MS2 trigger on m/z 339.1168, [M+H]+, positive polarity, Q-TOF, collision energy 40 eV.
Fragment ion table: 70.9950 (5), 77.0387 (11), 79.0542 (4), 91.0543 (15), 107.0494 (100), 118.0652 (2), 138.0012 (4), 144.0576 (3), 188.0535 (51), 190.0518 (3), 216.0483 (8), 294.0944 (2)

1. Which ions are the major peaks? 216.0483 C12H10NOS+; 188.0535 C11H10NS+; 138.0012 C6H4NOS+; 107.0494 C7H7O+; 91.0543 C7H7+; 79.0542 C6H7+; 77.0387 C6H5+
2. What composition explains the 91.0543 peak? C7H7+
3. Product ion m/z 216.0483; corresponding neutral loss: C7H9NO
4. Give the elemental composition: C19H18N2O2S
5. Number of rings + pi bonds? 12
6. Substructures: amide; phenol; benzene ring; thiazole
7. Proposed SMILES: O=C(Cc1csc(Cc2ccccc2)n1)NCc1cccc(O)c1
